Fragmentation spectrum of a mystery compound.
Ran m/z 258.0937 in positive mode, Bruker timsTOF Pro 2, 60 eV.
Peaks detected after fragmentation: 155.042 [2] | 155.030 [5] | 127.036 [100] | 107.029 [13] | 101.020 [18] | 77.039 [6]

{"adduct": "[M+H]+", "precursor_ion": "C12H14F2NO3+", "diagnostic_ions": "77.039 = phenyl", "formula": "C12H13F2NO3", "smiles": "CN(CCC(=O)O)C(=O)c1ccc(C(F)F)cc1"}
